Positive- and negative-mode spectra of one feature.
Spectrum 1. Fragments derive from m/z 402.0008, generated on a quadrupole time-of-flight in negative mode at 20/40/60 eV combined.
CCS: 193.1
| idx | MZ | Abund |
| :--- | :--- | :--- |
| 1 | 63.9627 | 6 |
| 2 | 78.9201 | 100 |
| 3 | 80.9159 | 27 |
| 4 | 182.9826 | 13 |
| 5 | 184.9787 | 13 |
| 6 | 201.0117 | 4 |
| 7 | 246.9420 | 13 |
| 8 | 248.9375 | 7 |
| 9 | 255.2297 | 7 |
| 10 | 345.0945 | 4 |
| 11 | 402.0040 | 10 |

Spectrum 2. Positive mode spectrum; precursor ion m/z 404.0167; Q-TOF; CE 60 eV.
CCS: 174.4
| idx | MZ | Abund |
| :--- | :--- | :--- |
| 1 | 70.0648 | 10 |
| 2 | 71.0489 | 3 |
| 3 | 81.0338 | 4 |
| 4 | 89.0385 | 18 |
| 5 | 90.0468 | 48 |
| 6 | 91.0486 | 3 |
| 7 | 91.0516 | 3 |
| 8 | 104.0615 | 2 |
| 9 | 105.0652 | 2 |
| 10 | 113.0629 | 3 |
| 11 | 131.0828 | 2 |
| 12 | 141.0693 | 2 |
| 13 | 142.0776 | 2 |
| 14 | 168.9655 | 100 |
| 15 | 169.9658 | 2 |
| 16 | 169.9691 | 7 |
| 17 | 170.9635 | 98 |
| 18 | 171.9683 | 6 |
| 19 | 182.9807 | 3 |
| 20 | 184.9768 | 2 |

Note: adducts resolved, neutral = 403.0081 from 402.0008 as [M-H]-; 403.0094 from 404.0167 as [M+H]+.
Which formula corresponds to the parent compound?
C15H18BrNO5S
Major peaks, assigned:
from the [M+H]+ precursor, 168.9655 C7H6Br+; 90.0468 C7H6+; 89.0385 C7H5+; 81.0338 C5H5O+; 70.0648 C4H8N+
Molecular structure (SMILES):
COC(=O)C(NC(=O)CS(=O)(=O)Cc1cccc(Br)c1)C1CC1
